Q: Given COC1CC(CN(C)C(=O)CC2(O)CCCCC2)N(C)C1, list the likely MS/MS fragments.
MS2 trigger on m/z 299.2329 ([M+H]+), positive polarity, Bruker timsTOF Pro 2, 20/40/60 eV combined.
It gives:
strong (>30%): 299.2339 281.2231 128.1076 96.0817
medium (5-30%): 201.1606 159.1499 123.0812 95.0863 94.0660 81.0708 81.0582
weak (<5%): 249.1970 79.0552
